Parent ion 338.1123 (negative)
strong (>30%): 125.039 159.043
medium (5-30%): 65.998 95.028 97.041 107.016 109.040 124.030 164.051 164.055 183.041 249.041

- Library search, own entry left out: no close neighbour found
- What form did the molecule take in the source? [M-H]-
- Molecular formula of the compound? C16H16F3N3O2
- For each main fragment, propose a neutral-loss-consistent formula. 159.043 C8H6F3-, 125.039 C10H5-, 109.040 C5H5N2O-, 97.041 C4H5N2O-, 65.998 C3NO-
- Annotation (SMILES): Cn1nc(C(=O)N2CC(Cc3cccc(C(F)(F)F)c3)C2)cc1O
- MS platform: Bruker timsTOF Pro 2
- Which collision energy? 60 eV
- Collision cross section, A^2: 188.3
